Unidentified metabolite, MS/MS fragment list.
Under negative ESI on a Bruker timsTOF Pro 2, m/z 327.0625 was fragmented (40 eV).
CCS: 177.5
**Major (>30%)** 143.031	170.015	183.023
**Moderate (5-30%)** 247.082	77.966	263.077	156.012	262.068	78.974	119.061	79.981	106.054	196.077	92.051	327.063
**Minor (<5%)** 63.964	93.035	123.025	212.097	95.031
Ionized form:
[M-H]-
Elemental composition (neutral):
C14H14F2N2O3S
Present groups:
aniline nitrogen, sulfonamide, benzene ring
So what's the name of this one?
4-({[4-(difluoromethoxy)phenyl]methyl}amino)benzene-1-sulfonamide
Please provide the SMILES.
N(Cc1ccc(OC(F)F)cc1)c1ccc(S(N)(=O)=O)cc1
